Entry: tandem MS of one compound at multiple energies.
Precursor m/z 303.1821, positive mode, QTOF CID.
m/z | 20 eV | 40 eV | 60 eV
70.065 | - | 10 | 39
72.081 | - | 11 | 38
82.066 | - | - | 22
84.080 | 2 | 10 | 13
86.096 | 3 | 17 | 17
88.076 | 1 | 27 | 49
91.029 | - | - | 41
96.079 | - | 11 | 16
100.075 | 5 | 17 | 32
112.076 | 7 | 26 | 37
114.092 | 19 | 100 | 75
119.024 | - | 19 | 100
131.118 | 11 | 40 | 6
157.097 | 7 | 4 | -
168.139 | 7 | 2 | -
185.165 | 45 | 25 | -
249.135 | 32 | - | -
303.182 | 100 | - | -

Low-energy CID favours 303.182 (C16H23N4O2+), whereas high-energy CID favours 119.024 (C6H3N2O+).
adduct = [M+H]+
fragments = 249.135 C12H17N4O2+; 185.165 C10H21N2O+; 131.118 C6H15N2O+; 119.024 C6H3N2O+; 114.092 C6H12NO+; 112.076 C6H10NO+; 100.075 C5H10NO+; 96.079 C6H10N+
formula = C16H22N4O2
smiles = CN1CCOC(CN(CC2CC2)C(=O)c2cc(C#N)c[nH]2)C1
